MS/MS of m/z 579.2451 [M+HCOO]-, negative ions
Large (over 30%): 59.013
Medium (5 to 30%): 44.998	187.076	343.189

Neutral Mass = 534.2465
Formula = C28H38O10
Precursor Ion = C29H39O12-
Fragments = 187.076 C12H11O2-, 59.013 C2H3O2-, 44.998 CHO2-
Diagnostic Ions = 59.013 = acetate or sugar cross-ring ion
Class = Organoheterocyclic compounds > Naphthopyrans
Smiles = CC12C(=C)CC3C4(C)C(OC(C)=O)CC(=O)OC(C)(C)C4C(O)C(OC(C)=O)C3(C)C1C(=O)OC(C)C2=O
Instrument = Orbitrap ID-X
Collision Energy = NCE 60
